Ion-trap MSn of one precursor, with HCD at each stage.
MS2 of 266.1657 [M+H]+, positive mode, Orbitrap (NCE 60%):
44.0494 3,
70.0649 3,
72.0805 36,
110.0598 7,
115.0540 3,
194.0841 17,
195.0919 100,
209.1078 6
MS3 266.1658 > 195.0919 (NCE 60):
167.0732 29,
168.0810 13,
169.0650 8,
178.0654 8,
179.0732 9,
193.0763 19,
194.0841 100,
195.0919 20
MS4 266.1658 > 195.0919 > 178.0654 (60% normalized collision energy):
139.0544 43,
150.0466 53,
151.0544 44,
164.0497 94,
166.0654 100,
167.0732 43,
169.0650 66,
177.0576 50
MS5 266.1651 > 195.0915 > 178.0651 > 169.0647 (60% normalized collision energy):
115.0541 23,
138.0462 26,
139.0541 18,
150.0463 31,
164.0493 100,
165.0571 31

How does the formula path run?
C17H20N3+ -(C4H9N)-> C13H11N2+ -(H3N)-> C13H8N+
formula: C17H19N3
name: mirtazapine
smiles: CN1CCN2c3ncccc3Cc3ccccc3C2C1
